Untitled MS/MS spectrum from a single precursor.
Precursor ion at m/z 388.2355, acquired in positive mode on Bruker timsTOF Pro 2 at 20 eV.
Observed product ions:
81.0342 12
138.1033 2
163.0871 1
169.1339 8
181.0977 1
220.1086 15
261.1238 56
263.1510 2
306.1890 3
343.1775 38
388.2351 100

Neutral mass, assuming [M+H]+: 388.2355 - 1.0073 = 387.2282 Da.
The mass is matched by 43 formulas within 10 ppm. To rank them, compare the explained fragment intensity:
C20H29N5O3 +3.1 ppm, 100%
C15H30ClN9O +5.3 ppm, 100%
C14H30N9O2P +5.7 ppm, 100%
C18H31F2N5S +3.6 ppm, 99%
Fragment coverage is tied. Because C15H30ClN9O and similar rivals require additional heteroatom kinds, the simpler C20H29N5O3 is chosen (+3.1 ppm; RDBE 9).
The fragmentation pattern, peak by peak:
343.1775 C18H23N4O3+, loss of dimethylamine or ethylamine (C2H7N)
261.1238 C14H17N2O3+, loss of C6H13N3
220.1086 C11H14N3O2+, loss of C9H16N2O
169.1339 C9H17N2O+, loss of C11H13N3O2
81.0342 C5H5O+, loss of C15H25N5O2
Portions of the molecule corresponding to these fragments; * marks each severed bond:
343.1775 *CCN(Cc1ccco1)C(=O)C1CC(=O)N(CC)C1c1nccn1C
261.1238 *CCN(Cc1ccco1)C(=O)C1CC(=O)N(CC)C1*
220.1086 *C(=O)C1CC(=O)N(CC)C1c1nccn1C
169.1339 *N(CCN(C)C)Cc1ccco1
Correct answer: C(c1ccco1)N(CCN(C)C)C(=O)C1CC(=O)N(CC)C1c1nccn1C with formula C20H29N5O3
